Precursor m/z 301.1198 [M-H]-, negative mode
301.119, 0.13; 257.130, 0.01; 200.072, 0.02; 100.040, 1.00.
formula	C16H18N2O4
precursor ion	C16H17N2O4-
fragments	100.040 C4H6NO2-
smiles	O=C(Cc1ccc(N2CCCC2=O)cc1)NC1(C(=O)O)CC1
name	1-{2-[4-(2-oxopyrrolidin-1-yl)phenyl]acetamido}cyclopropane-1-carboxylic acid
instrument	Bruker timsTOF Pro 2
collision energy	stepped 20/40/60 eV
ccs	183.9
